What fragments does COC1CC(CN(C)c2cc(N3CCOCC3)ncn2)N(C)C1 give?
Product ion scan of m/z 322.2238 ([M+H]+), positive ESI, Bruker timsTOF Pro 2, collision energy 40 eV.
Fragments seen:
Tall:
96.081	128.108
Medium:
81.057	94.065	145.077	172.087	195.125	259.156	290.198	322.223
Short:
82.065	219.124
CCS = 176.2
